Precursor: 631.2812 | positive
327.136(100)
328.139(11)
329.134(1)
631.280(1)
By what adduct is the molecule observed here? [2M+Na]+. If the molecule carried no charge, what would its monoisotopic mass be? 304.1457. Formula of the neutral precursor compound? C13H24N2O4S. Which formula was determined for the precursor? C26H48N4NaO8S2+. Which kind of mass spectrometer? Bruker timsTOF Pro 2. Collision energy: 20 eV. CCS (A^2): 238.5.
